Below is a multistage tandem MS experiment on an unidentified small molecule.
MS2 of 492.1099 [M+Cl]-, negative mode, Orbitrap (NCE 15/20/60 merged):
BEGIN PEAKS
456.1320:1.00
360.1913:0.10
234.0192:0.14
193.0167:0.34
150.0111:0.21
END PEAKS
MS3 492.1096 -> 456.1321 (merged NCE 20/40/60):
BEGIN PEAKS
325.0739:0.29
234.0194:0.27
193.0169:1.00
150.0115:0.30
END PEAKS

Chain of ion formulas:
C23H24Cl2N3O5- -(ClH)-> C23H23ClN3O5-
- What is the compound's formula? C23H24ClN3O5
- Which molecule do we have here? Ingliforib
- Deduced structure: O=C(NC(Cc1ccccc1)C(O)C(=O)N1CC(O)C(O)C1)c1cc2cc(Cl)ccc2[nH]1
